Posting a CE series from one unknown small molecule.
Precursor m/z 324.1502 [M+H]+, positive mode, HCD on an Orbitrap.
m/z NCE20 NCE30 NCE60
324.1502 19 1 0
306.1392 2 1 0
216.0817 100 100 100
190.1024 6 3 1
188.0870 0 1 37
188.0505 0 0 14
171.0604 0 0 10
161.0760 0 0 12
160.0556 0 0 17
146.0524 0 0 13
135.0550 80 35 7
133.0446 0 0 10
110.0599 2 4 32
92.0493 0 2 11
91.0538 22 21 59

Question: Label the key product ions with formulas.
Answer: 216.0817 C13H11FNO+, 188.0870 C12H11FN+, 188.0505 C11H7FNO+, 171.0604 C12H8F+, 160.0556 C10H7FN+, 135.0550 C7H7N2O+, 92.0493 C6H6N+
Question: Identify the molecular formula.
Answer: C19H18FN3O
Question: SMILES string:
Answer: CCn1cc(-c2ccc(F)cc2)cc1C(=O)NCc1ccccn1
Question: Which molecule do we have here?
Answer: 1-ETHYL-4-(4-FLUOROPHENYL)-N-[(PYRIDIN-2-YL)METHYL]-1H-PYRROLE-2-CARBOXAMIDE
